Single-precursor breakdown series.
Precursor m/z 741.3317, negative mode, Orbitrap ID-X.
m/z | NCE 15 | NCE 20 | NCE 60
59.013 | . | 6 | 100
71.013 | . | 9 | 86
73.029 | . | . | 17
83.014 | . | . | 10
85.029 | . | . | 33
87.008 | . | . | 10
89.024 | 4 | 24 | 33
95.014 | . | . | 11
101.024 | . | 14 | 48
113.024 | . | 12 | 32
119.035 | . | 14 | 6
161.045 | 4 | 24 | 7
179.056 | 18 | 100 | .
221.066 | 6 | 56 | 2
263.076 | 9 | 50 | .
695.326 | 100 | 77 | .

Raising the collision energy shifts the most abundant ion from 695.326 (C35H51O14-) to 59.013 (C2H3O2-).
What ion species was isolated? [M+HCOO]-
Determine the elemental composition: C35H52O14
Which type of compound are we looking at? Steroidal glycosides
Structural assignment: O(C1OC(CO)C(O)C(O)C1O)C1C(OC2CCC3(C)C(=CCC4C3CCC3(C)C(C5=CC(=O)OC5)CCC43O)C2)OC(CO)C(O)C1O
Compound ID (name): Xysmalorin
Isolated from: Xysmalobium undulatum
